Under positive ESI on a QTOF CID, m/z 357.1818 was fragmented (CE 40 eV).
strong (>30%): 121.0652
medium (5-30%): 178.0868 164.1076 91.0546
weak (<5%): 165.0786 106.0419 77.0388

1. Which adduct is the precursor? [M+H]+
2. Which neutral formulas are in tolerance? C17H31ClF2OS (-2.0 ppm), C20H24N2O4 (+2.6 ppm), C10H22F2N8O4 (+3.7 ppm), C15H24F4N2O3 (+6.2 ppm); 57 CHNOPSFCl formulas within 10 ppm
3. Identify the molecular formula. C20H24N2O4
4. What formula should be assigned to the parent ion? C20H25N2O4+
5. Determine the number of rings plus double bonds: 10
6. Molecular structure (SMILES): COc1cccc(CN(C)CC(=O)Nc2ccc3c(c2)OCCCO3)c1
